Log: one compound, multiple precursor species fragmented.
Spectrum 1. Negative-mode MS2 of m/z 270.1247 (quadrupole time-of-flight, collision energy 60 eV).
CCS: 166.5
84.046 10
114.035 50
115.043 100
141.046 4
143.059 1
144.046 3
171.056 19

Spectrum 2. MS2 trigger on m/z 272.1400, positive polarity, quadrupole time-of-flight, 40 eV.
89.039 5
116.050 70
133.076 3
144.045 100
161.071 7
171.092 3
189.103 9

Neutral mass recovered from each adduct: 271.1320 from 270.1247 as [M-H]-; 271.1327 from 272.1400 as [M+H]+.
Question: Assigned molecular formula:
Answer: C15H17N3O2
Question: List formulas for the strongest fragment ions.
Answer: from the [M+H]+ precursor, 189.103 C11H13N2O+, 161.071 C9H9N2O+, 144.045 C9H6NO+, 116.050 C8H6N+
Question: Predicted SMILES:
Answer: CC1CN(C(=O)c2ccc3cc[nH]c3c2)CC1C(N)=O
